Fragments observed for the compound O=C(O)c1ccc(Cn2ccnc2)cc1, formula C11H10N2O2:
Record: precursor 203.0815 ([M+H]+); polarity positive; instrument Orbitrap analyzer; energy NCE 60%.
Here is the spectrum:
107.0487 (999), 135.0437 (102), 95.0488 (81), 77.0382 (78), 79.0538 (69)
